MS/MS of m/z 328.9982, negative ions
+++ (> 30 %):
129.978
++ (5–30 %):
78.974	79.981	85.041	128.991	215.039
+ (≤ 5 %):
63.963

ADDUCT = [M-H]-
CANDIDATE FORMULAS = C10H10ClF3N2O3S (+0.6 ppm), C9H11FO10S (-0.7 ppm), C14H8ClN4O2P (-5.6 ppm); 112 CHNOPSFCl formulas within 10 ppm
FORMULA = C10H10ClF3N2O3S
FRAGMENTS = 215.039 C9H9ClFN2O-; 129.978 CH2F2NO2S-; 128.991 C6H3ClF-; 85.041 C3H5N2O-; 79.981 H2NO2S-
GROUPS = amide, sulfonamide, benzene ring, aryl fluoride, aryl chloride
SMILES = O=C(NCCNS(=O)(=O)C(F)F)c1cccc(F)c1Cl
NAME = 2-chloro-N-[2-(difluoromethanesulfonamido)ethyl]-3-fluorobenzamide
INSTRUMENT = Bruker timsTOF Pro 2
COLLISION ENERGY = 40 eV
CCS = 164.1
